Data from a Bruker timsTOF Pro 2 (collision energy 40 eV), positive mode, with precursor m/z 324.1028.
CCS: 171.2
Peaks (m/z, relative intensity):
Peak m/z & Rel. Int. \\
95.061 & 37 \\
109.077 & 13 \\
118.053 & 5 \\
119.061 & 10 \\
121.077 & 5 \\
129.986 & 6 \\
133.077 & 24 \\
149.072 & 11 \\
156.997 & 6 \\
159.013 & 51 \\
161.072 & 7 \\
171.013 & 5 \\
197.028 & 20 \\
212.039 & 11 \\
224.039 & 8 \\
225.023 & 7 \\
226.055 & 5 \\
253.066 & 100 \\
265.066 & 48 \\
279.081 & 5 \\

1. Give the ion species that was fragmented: [M+H]+
2. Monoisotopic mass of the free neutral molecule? 323.0949
3. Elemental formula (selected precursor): C14H16ClFN5O+
4. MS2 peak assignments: 265.066 C12H11ClFN4+, 253.066 C11H11ClFN4+, 225.023 C10H7ClFN2O+, 224.039 C10H8ClFN3+, 212.039 C9H8ClFN3+, 197.028 C9H7ClFN2+, 159.013 C6H5ClFN2+, 149.072 C8H9N2O+
5. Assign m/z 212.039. C9H8ClFN3+
6. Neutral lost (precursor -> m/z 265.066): C2H5NO
7. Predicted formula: C14H15ClFN5O
8. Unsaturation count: 9
9. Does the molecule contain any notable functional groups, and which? amide, aniline nitrogen, pyridine, pyrrolidine, pyrazole, aryl fluoride, aryl chloride
10. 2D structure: Cn1cc(C2CN(c3ncc(Cl)cc3F)CC2C(N)=O)cn1
